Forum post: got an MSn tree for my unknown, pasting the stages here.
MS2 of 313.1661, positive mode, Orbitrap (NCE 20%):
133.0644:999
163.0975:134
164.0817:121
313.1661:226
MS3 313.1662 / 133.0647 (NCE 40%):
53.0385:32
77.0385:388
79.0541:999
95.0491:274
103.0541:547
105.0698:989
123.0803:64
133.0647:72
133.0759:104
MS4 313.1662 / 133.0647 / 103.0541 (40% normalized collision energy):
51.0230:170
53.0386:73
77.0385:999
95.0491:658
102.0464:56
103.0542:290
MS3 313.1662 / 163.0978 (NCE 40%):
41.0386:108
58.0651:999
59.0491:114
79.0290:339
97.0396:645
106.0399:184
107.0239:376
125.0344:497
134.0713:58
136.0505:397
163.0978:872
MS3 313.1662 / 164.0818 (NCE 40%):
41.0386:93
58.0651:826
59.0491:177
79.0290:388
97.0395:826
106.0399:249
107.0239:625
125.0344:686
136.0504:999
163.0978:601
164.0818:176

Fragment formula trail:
C17H21N4O2+, minus C8H12N4O gives C9H9O+, minus CH2O gives C8H7+
C17H21N4O2+, minus C9H10O2 gives C8H11N4+
C17H21N4O2+, minus C9H11NO gives C8H10N3O+
1. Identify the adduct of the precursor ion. [M+H]+
2. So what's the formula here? C17H20N4O2
3. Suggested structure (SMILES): Cc1ccc(C(=O)NCCCNC(=O)c2cnccn2)cc1C
